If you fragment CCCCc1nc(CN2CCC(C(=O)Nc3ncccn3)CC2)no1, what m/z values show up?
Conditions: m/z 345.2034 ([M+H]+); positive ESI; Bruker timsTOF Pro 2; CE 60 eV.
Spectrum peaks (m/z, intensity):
96.0812; 999
124.0761; 365
108.0561; 242
94.0655; 152
96.0561; 142
95.0732; 129
81.0578; 76
80.0500; 74
CCS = 189.2
